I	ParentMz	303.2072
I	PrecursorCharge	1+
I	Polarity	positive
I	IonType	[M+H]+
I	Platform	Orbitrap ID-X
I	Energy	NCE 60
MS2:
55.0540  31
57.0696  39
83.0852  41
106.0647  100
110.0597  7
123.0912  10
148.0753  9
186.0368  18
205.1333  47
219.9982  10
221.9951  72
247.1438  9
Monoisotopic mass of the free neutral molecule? 302.1994
Which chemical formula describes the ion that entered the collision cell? C18H27N2O2+
Annotated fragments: 205.1333 C12H17N2O+, 106.0647 C7H8N+, 83.0852 C6H11+
Which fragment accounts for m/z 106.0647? C7H8N+
Neutral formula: C18H26N2O2
In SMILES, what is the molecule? Cc1cc(NC(=O)CC(C)(C)C)ccc1N1CCCCC1=O
